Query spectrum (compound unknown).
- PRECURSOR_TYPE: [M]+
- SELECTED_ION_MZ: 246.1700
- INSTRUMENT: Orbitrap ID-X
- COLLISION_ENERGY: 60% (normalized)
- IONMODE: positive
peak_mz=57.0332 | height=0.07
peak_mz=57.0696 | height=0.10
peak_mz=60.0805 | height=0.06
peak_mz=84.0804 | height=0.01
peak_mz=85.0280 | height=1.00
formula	C12H24NO4+
smiles	CC(C)CC(=O)OC(CC(=O)O)C[N+](C)(C)C
name	isovaleryl-l-carnitine
